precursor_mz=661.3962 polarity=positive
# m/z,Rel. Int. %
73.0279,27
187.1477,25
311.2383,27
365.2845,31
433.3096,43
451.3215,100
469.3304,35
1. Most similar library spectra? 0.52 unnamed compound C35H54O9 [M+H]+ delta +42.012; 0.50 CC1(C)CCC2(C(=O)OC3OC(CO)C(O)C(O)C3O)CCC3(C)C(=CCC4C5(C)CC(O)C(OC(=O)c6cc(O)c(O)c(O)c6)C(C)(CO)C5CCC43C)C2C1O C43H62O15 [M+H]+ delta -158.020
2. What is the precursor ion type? [M+H]+
3. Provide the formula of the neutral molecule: C37H56O10
4. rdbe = 10
5. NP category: Terpenoids > Triterpenoids > Cycloartane triterpenoids
6. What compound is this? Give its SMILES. CC(=O)OC1CC23CC24CCC(OC2OCC(O)C(O)C2O)C(C)(C)C4CCC3C2(C)CC3OC4(CC(C)C3C12C)OCC1(C)OC14
7. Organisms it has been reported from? Actaea racemosa, Actaea cimicifuga, Actaea elata and 3 more
8. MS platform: Orbitrap ID-X
9. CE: NCE 20%
